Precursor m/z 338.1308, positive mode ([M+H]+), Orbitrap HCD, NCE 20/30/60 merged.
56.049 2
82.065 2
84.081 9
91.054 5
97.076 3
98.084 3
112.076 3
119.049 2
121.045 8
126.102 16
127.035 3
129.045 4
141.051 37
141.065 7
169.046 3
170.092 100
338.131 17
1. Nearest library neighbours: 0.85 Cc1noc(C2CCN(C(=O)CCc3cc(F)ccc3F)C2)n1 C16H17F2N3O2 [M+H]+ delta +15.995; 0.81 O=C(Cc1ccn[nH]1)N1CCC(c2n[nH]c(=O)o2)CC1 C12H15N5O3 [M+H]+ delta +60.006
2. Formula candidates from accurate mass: C16H17F2N3O3 (-0.8 ppm), C18H21ClFNO2 (-2.9 ppm), C11H17F6N3O2 (+3.0 ppm); 31 CHNOPSFCl formulas within 5 ppm
3. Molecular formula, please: C16H17F2N3O3
4. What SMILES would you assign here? c1ccc(F)c(F)c1CCC(=O)N1CCCC(c2n[nH]c(=O)o2)C1
